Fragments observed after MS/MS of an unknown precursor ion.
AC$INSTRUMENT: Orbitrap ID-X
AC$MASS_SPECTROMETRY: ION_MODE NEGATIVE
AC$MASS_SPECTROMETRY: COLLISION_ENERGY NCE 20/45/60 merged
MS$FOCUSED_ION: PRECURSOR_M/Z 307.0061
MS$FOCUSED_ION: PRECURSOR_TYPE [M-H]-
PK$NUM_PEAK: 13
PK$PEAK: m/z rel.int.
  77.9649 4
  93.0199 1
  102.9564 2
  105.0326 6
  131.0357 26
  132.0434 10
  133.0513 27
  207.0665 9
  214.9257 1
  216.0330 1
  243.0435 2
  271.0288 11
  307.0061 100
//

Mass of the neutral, [M-H]- basis: 307.0061 + 1.0073 = 308.0134 Da
Entry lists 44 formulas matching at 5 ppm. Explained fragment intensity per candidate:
C11H9N4O3PS +0.3 ppm, 76%
C12H9ClN4O2S -0.3 ppm, 97%
C8H10FN4O4PS -3.5 ppm, 77%
C9H10ClFN4O3S -4.0 ppm, 89%
Going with C12H9ClN4O2S here - most fragments fit it, -0.3 ppm off, RDBE 10.
The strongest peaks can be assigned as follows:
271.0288 C12H7N4O2S-, loss of hydrogen chloride (ClH)
133.0513 C6H5N4-, loss of C6H3ClO2S
132.0434 C6H4N4-, loss of C6H4ClO2S
131.0357 C6H3N4-, loss of C6H5ClO2S
77.9649 NO2S-, loss of C12H8ClN3
Putative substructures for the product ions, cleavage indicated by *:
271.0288 *c1ccccc1S(=O)(=O)Nc1cccn2ncnc12
133.0513 *Nc1cccn2ncnc12
132.0434 *Nc1cccn2ncnc12
131.0357 *Nc1cccn2ncnc12
Candidate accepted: O=S(=O)(Nc1cccn2ncnc12)c1ccccc1Cl, C12H9ClN4O2S.
